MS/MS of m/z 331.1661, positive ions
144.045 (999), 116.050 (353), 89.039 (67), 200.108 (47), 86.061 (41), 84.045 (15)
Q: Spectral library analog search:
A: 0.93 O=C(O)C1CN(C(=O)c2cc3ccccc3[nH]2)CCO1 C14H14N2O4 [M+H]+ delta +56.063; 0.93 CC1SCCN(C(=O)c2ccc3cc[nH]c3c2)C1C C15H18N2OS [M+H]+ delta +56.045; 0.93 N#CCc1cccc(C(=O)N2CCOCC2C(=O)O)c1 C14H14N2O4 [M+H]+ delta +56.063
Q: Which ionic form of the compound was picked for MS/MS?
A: [M+H]+
Q: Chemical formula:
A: C18H22N2O4
Q: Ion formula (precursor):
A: C18H23N2O4+
Q: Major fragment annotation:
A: 200.108 C13H14NO+; 144.045 C9H6NO+; 116.050 C8H6N+; 86.061 C4H8NO+
Q: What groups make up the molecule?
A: carboxylic acid; amide; benzene ring; indole; morpholine
Q: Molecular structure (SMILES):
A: CC(C)Cn1cc(C(=O)N2CCOC(C(=O)O)C2)c2ccccc21
Q: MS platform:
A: Bruker timsTOF Pro 2
Q: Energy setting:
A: 60 eV
Q: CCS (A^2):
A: 177.9
